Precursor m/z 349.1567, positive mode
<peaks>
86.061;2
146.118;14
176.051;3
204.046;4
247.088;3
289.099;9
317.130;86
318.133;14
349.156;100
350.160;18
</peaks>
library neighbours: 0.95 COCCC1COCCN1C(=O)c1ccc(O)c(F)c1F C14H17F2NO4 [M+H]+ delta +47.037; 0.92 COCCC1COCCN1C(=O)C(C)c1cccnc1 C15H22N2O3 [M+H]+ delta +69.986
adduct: [M+H]+
formula: C18H21FN2O4
smiles: COCCC1COCCN1C(=O)Cc1coc(-c2ccc(F)cc2)n1
instrument: Bruker timsTOF Pro 2
collision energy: 20 eV
ccs: 182.3
